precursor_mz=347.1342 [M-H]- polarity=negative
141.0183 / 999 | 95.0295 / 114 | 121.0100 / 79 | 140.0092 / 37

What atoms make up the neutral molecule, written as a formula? C17H21FN4OS. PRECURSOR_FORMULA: C17H20FN4OS-. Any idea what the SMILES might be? CSc1cccc(F)c1C(=O)NC1CCCN(c2ccnn2C)C1. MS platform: Bruker timsTOF Pro 2. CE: 20 eV. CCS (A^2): 183.0.
